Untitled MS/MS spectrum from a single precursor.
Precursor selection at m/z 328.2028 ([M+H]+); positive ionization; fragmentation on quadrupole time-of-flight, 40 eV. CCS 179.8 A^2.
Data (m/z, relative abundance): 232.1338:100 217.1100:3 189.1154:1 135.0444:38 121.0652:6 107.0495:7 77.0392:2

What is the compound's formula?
C19H25N3O2
Structural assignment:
COc1cccc(C(=O)N2CCCCC2Cn2nc(C)cc2C)c1
